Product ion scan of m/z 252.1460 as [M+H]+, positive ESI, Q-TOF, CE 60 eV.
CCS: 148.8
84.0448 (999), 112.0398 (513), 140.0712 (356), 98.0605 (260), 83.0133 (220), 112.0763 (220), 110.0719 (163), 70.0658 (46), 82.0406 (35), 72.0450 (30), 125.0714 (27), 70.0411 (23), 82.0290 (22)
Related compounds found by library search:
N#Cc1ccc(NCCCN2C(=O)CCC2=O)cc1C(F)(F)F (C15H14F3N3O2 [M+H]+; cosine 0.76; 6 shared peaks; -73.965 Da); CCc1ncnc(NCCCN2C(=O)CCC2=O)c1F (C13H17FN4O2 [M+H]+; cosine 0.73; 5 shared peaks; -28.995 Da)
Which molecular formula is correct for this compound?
C11H17N5O2
SMILES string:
CN1CC(C(=O)NCCCn2cncn2)CC1=O
